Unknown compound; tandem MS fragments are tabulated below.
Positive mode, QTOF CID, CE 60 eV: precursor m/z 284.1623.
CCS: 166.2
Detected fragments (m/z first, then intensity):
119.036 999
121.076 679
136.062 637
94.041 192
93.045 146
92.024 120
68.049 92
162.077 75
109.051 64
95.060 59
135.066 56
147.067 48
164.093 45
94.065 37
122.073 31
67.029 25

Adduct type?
[M+H]+
What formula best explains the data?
C14H17N7
SMILES:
CCn1cnc2c(NC(C)c3nccc(C)n3)ncnc21
